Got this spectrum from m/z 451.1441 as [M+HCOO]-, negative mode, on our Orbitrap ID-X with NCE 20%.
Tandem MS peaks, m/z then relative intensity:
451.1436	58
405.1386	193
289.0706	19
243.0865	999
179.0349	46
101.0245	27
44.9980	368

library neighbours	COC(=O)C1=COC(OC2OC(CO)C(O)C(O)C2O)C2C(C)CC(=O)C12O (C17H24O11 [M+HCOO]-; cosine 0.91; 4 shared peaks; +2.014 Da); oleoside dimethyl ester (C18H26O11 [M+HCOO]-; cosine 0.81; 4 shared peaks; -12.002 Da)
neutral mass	406.1475
formula	C17H26O11
precursor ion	C18H27O13-
class	Lipids and lipid-like molecules > Prenol lipids > Terpene glycosides
smiles	COC(=O)C1=COC(OC2OC(CO)C(O)C(O)C2O)C2C1C(O)CC2(C)O
name	Shanzhiside methyl ester
reported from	Barleria lupulina, Lamium amplexicaule, Phlomoides rotata and 35 more
